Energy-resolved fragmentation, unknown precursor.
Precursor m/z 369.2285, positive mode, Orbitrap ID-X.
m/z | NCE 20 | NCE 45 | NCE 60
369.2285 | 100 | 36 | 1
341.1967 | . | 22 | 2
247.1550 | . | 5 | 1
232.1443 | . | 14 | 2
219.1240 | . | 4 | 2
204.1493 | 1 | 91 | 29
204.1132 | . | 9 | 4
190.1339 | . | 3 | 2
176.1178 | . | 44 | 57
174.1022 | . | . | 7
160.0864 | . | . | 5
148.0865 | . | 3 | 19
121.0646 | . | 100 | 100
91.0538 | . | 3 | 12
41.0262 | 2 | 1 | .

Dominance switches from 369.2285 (C21H29N4O2+) to 121.0646 (C8H9O+) across the collision energy range.
Adduct	[M+H]+
Fragments	341.1967 C19H25N4O2+; 232.1443 C13H18N3O+; 204.1493 C12H18N3+; 176.1178 C10H14N3+; 148.0865 C8H10N3+; 121.0646 C8H9O+; 91.0538 C7H7+
Formula	C21H28N4O2
Smiles	CCN(CC)c1ncc2c(n1)CCC(C(=O)NCc1cccc(OC)c1)C2
Name	2-(DIETHYLAMINO)-N-[(3-METHOXYPHENYL)METHYL]-5,6,7,8-TETRAHYDROQUINAZOLINE-6-CARBOXAMIDE
